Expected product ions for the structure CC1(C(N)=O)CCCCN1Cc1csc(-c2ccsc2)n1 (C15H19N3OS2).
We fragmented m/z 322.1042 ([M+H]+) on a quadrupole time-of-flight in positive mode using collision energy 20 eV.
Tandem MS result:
{"ms2": {"277.0834": 100, "322.1049": 63, "179.9940": 25, "279.0799": 10, "181.9900": 2}}
